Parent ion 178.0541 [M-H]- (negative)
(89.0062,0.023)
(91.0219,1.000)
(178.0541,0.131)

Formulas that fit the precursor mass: C6H13NO3S (-1.3 ppm), C4H7F2N5O (-2.7 ppm), C7H6FN5 (+3.6 ppm)
What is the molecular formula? C6H13NO3S
Molecular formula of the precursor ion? C6H12NO3S-
Superclass/class: Amino acids, peptides, and analogues
Identify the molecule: Fudosteine
Output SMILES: NC(CSCCCO)C(=O)O
Instrument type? Orbitrap ID-X
CE: NCE 15
